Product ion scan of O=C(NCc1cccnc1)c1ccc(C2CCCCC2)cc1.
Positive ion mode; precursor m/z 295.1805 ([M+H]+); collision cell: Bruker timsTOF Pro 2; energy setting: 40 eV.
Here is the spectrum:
187.1125 999 C13H15O+
295.1808 86 C19H23N2O+
91.0547 80 C7H7+
92.0500 61 C6H6N+
277.1697 38 C19H21N2+
117.0703 35 C9H9+
105.0339 34 C7H5O+
159.1172 34 C12H15+
Ion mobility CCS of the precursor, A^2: 187.4
